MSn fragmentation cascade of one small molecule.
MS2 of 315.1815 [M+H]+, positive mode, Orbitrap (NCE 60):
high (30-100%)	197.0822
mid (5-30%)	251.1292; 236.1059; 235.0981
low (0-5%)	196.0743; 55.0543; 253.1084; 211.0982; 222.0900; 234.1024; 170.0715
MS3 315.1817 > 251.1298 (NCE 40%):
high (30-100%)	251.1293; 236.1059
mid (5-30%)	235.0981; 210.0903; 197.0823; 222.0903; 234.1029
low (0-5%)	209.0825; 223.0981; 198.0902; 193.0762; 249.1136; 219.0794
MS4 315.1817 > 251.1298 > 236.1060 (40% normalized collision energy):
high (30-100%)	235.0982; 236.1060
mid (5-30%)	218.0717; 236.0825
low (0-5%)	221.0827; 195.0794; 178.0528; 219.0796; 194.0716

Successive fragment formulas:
C17H23N4O2+ -(C2H8O2)-> C15H15N4+ -(CH3)-> C14H12N4+
Provide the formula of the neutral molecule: C17H22N4O2
Give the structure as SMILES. CCOCc1nc2c(N)nc3ccccc3c2n1CC(C)(C)O
